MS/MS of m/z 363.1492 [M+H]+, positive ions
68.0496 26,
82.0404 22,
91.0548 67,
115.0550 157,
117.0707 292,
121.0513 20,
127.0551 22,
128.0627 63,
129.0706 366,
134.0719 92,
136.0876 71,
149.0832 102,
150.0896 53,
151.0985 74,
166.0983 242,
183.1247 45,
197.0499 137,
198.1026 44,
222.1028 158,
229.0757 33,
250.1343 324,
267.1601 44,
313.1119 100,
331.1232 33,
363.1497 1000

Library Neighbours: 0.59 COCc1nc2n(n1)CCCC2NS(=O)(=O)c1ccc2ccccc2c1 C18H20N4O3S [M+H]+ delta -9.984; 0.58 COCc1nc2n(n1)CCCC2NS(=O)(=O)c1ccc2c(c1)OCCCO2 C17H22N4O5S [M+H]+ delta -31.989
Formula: C17H22N4O3S
Smiles: C1c2ccccc2CC1S(=O)(=O)NC1CCCn2nc(COC)nc21
Name: N-[2-(methoxymethyl)-5H,6H,7H,8H-[1,2,4]triazolo[1,5-a]pyridin-8-yl]-2,3-dihydro-1H-indene-2-sulfonamide
Instrument: Bruker timsTOF Pro 2
Collision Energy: stepped 20/40/60 eV
Ccs: 180.4
